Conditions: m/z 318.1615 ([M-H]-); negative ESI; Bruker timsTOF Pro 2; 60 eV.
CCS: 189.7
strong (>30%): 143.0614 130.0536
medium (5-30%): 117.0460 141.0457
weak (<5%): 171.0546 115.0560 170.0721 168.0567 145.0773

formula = C20H21N3O
smiles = c1(C2(CNC(=O)CCc3nc4ccccc4[nH]3)CC2)ccccc1
